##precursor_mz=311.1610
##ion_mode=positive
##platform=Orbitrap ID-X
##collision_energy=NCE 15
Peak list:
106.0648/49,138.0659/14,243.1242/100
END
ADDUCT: [M+H]+
NEUTRAL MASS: 310.1542
FORMULA: C16H18N6O
FRAGMENTS: 243.1242 C13H15N4O+; 138.0659 C6H8N3O+; 106.0648 C7H8N+
SMILES: Cc1cc(NC(=O)Nc2ccc(Cn3ccnc3)cc2)nn1C
